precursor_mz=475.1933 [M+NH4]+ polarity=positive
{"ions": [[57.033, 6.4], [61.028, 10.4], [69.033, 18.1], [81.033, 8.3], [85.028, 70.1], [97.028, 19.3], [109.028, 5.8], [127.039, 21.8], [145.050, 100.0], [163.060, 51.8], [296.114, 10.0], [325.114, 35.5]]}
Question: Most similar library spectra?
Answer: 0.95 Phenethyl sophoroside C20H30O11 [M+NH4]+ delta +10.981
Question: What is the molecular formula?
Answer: C20H27NO11
Question: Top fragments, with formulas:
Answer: 325.114 C12H21O10+; 163.060 C6H11O5+; 145.050 C6H9O4+; 127.039 C6H7O3+; 97.028 C5H5O2+; 85.028 C4H5O2+; 69.033 C4H5O+; 61.028 C2H5O2+
Question: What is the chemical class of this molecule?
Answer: Organic oxygen compounds > Organooxygen compounds > Carbohydrates and carbohydrate conjugates
Question: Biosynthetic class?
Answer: Amino acids and Peptides / Amino acid glycosides
Question: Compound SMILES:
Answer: N#CC(OC1OC(COC2OC(CO)C(O)C(O)C2O)C(O)C(O)C1O)c1ccccc1
Question: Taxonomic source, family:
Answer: Rosaceae
Question: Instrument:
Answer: Orbitrap ID-X
Question: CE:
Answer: merged NCE 15/20/60
